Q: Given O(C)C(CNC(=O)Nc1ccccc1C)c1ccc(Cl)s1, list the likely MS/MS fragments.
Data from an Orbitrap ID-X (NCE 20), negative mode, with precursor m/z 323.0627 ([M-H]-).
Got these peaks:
41.998  424 "CNO-"
56.980  56
106.066  1000 "C7H8N-"
122.006  304 "C6H4NS-"
154.032  146 "C7H8NOS-"
157.983  976 "C6H5ClNS-"
193.004  90
255.059  210 "C14H11N2OS-"
